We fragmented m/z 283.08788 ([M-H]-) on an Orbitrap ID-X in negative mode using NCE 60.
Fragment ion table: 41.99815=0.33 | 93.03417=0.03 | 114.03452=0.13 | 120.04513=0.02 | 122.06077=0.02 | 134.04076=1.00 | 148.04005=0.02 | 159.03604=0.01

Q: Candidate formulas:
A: C11H13F5N2O (+1.2 ppm), C12H22Cl2O3 (+2.0 ppm), C16H13FN2O2 (-3.3 ppm); 17 CHNOPSFCl formulas within 5 ppm
Q: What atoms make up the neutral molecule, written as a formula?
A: C16H13FN2O2
Q: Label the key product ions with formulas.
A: 134.04076 C8H5FN-; 114.03452 C8H4N-; 41.99815 CNO-
Q: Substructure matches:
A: amide, phenol, benzene ring, indole, aryl fluoride
Q: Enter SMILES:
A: O=C(NCc1cccc(O)c1)c1cc2cc(F)ccc2[nH]1
